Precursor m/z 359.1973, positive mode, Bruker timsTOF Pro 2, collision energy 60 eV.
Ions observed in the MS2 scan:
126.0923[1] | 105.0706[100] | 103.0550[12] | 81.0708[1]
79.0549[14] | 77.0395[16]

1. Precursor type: [M+H]+
2. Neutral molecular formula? C20H26N2O4
3. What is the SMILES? Cc1ccc(CN2CC(C(=O)NC3CCC(C(=O)O)CC3)CC2=O)cc1
